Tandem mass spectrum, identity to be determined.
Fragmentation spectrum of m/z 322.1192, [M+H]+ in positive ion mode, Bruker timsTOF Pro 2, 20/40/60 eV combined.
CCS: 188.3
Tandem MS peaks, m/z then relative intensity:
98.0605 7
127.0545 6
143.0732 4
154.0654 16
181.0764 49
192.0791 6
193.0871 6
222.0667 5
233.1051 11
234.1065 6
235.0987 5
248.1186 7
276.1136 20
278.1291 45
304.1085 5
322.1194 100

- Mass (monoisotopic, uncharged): 321.1113
- Deduce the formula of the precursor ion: C18H16N3O3+
- Formula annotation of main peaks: 278.1291 C17H16N3O+; 276.1136 C17H14N3O+; 154.0654 C11H8N+
- Identify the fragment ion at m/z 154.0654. C11H8N+
- Loss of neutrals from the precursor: CO2 (carbon dioxide) to 278.1291, CH2O2 (formic acid (or H2O + CO)) to 276.1136
- Deduce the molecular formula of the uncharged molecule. C18H15N3O3
- How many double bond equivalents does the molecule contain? 13
- Which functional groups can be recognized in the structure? carboxylic acid; benzene ring; pyridine; pyrimidine
- Best-matching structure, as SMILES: Cc1nc(C=Cc2ccc3cnccc3c2)[nH]c(=O)c1CC(=O)O
